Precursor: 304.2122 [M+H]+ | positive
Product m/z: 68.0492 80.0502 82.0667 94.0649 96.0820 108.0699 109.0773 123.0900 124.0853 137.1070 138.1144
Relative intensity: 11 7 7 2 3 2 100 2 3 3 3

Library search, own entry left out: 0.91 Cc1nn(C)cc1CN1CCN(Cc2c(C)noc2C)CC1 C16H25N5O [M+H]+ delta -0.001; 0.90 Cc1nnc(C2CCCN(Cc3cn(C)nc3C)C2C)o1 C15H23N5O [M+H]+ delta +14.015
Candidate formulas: C16H33NS2 (-1.7 ppm), C16H25N5O (-3.3 ppm), C14H30N3O2P (-8.7 ppm), C15H30ClN3O (-9.3 ppm); 9 CHNOPSFCl formulas within 10 ppm
Formula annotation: C16H25N5O
Notes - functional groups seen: pyrazole
Output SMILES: CCn1nc(C)c(CNc2nnc(C3CCCCC3)o2)c1C
Which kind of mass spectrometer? Bruker timsTOF Pro 2
Which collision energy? 60 eV
CCS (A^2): 182.7
